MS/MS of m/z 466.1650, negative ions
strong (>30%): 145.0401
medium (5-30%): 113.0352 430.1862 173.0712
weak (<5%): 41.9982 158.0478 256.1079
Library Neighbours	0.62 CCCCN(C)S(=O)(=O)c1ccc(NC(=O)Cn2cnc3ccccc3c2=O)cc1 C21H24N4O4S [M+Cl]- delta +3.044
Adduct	[M+Cl]-
Formula	C24H25N5O3
Fragments	173.0712 C10H9N2O-; 145.0401 C8H5N2O-; 113.0352 C4H5N2O2-
Diagnostic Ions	41.9982 = cyanate
Class	Organic acids and derivatives / Carboxylic acids and derivatives
Groups	amide, benzene ring, indole, pyrimidine
Smiles	CC(NC(=O)C(C)n1cnc2ccccc2c1=O)C(=O)NCCc1c[nH]c2ccccc12
Instrument	Orbitrap ID-X, MSn scans merged into one pseudo-MS2
Collision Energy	stepped or merged NCE 15/20/40/60
